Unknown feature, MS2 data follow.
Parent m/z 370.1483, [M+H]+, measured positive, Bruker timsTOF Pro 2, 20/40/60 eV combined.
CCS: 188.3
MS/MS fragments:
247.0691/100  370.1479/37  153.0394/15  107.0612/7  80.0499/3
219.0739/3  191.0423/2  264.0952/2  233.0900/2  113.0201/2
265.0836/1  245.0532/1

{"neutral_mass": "369.1401", "precursor_ion": "C19H18F2N5O+", "fragments": "247.0691 C13H9F2N2O+, 80.0499 C5H6N+", "formula": "C19H17F2N5O", "rdbe": "13", "groups": "amide, benzene ring, pyrazole, aryl fluoride", "smiles": "O=C(c1nn(-c2ccc(F)c(F)c2)c2c1CCC2)N1CCc2[nH]ncc2C1"}
